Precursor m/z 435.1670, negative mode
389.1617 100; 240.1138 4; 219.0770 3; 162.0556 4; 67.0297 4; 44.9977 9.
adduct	[M+HCOO]-
neutral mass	390.1692
formula	C22H22N4O3
neutral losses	CH2O2 (formic acid from the adduct) to 389.1617
smiles	c1cccc2c1OC(C)C(=O)N2CC(=O)NCc1ccccc1Cn1ccnc1
instrument	Orbitrap ID-X
collision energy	NCE 20
